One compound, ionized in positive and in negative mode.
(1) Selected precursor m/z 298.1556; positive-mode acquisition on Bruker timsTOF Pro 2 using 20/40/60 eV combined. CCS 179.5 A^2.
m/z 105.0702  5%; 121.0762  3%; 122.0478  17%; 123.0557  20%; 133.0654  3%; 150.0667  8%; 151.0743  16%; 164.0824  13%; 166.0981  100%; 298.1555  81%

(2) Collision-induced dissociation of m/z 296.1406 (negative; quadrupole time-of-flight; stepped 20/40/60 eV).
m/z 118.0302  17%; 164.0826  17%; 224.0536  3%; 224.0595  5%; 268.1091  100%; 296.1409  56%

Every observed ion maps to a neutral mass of 297.1483 from 298.1556 as [M+H]+, 297.1479 from 296.1406 as [M-H]-.
FORMULA: C17H19N3O2
FRAGMENTS: from the [M-H]- precursor, 268.1091 C15H14N3O2-; 224.0595 C13H8N2O2-; 164.0826 C8H10N3O-; 118.0302 C7H4NO-
SMILES: CN(C)c1cc(C(=O)NC2CCOc3ccccc32)ccn1
NAME: N-(3,4-dihydro-2H-1-benzopyran-4-yl)-2-(dimethylamino)pyridine-4-carboxamide
